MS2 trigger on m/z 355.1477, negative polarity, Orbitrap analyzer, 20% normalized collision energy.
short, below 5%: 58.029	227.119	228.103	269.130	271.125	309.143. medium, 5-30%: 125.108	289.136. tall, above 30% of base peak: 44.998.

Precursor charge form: [M+HCOO]-
Empirical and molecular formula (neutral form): C16H20F2N2O2
Can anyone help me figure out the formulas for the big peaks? 289.136 C16H18FN2O2-, 125.108 C7H13N2-, 58.029 C2H4NO-
Output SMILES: CC(=O)NC(CC(=O)NC1CCCC1)c1c(F)cccc1F
